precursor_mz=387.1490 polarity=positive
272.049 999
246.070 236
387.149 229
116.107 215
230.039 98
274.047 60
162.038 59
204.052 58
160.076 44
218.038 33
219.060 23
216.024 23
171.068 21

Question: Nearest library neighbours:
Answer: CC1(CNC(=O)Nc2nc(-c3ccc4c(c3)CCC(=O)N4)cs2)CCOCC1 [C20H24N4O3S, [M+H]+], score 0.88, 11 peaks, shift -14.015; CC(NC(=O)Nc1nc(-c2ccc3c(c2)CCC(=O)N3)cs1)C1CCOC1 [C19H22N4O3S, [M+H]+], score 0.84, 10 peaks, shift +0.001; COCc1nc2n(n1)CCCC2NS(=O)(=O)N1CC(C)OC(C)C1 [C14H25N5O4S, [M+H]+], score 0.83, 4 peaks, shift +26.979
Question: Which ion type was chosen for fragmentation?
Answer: [M+H]+
Question: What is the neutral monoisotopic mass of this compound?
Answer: 386.1413
Question: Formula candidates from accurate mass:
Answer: C19H22N4O3S (+1.2 ppm), C17H24F2N4S2 (+1.8 ppm), C21H23ClF4 (-1.9 ppm), C15H30O7S2 (-4.1 ppm); 120 CHNOPSFCl formulas within 10 ppm
Question: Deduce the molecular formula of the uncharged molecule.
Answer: C19H22N4O3S
Question: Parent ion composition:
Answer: C19H23N4O3S+
Question: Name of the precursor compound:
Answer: 3-[(3-ethyloxetan-3-yl)methyl]-1-[4-(2-oxo-1,2,3,4-tetrahydroquinolin-6-yl)-1,3-thiazol-2-yl]urea
Question: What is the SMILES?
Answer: CCC1(CNC(=O)Nc2nc(-c3ccc4c(c3)CCC(=O)N4)cs2)COC1
Question: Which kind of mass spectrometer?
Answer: Bruker timsTOF Pro 2
Question: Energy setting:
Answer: 20/40/60 eV combined
Question: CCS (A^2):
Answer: 204.3
